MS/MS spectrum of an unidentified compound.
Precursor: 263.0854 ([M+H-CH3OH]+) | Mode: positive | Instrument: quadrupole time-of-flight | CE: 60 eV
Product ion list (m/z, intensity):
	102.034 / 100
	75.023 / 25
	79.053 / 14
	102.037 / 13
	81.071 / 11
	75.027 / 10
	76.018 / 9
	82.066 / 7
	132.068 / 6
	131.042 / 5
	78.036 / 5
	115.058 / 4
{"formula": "C14H18N2O3S", "smiles": "COC1CCCCC1NS(=O)(=O)c1ccccc1C#N"}
